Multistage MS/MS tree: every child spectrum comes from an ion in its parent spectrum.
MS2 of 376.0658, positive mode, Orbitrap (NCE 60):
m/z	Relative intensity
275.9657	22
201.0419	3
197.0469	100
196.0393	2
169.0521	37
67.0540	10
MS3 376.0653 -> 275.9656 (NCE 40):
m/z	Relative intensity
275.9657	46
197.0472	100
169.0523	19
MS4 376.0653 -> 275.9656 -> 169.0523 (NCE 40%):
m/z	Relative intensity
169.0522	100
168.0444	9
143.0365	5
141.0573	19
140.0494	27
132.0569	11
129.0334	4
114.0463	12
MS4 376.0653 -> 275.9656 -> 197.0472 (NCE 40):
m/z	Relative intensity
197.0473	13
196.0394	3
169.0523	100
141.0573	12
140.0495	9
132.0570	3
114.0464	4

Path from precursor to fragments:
C17H19BrN3O2+ -(C5H12N2)-> C12H7BrNO2+ -(CBrO)-> C11H7NO+
C17H19BrN3O2+ -(C5H12N2)-> C12H7BrNO2+ -(Br)-> C12H7NO2+
Adduct	[M+H]+
Formula	C17H18BrN3O2
Smiles	N(CC(N)C1CC1)C(=O)c1cccnc1Oc1ccc(Br)cc1
